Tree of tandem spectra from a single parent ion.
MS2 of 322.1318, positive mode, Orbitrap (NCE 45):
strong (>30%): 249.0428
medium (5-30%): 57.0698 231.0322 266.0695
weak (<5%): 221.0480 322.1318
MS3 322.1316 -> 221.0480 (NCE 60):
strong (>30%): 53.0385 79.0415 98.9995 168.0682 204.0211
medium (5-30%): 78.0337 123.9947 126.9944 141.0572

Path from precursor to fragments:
C16H21ClN3O2+ -(C5H11NO)-> C11H10ClN2O+
- So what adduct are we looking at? [M+H]+
- What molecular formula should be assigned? C16H20ClN3O2
- SMILES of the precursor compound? c1cc2nc(N3CCC(C(=O)NC(C)(C)C)C3)oc2cc1Cl
